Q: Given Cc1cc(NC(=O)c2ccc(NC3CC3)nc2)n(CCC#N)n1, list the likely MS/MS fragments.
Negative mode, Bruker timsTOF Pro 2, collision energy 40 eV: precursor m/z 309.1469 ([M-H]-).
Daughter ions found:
105.046 3 C6H5N2-
122.036 100 C5H4N3O-
133.078 3 C8H9N2-
214.073 8 C10H8N5O-
228.090 8 C11H10N5O-
256.119 6 C13H14N5O-
